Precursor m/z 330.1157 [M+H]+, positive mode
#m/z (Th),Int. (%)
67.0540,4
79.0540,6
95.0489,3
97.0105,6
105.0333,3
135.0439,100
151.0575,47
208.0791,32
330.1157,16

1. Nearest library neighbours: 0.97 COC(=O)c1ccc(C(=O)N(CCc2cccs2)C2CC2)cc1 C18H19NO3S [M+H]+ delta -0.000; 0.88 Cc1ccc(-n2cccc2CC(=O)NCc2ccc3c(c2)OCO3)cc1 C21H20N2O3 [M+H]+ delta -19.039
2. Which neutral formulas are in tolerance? C10H15N7O6 (+0.1 ppm), C18H19NO3S (-0.4 ppm), C12H18F3NO6 (-0.6 ppm), C10H18ClF6N3 (-2.8 ppm), C13H19F4NO2S (+3.5 ppm); 28 CHNOPSFCl formulas within 5 ppm
3. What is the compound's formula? C18H19NO3S
4. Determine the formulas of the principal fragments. 208.0791 C11H14NOS+, 151.0575 C9H11S+, 135.0439 C8H7O2+, 97.0105 C5H5S+, 79.0540 C6H7+
5. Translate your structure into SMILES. C(NC(=O)C1(c2cccs2)CCCC1)c1ccc2c(c1)OCO2
6. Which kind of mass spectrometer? Orbitrap ID-X
7. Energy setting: stepped or merged NCE 15/20/60
